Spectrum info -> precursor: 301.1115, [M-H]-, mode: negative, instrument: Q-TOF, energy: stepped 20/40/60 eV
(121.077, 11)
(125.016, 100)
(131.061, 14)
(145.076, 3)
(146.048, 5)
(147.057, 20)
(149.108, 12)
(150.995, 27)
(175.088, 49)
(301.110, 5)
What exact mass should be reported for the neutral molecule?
302.1186
Which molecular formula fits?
C17H19ClN2O
What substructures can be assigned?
amide, aniline nitrogen, benzene ring, aryl chloride
Give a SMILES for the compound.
CCNc1cc(C)ccc1NC(=O)Cc1ccc(Cl)cc1
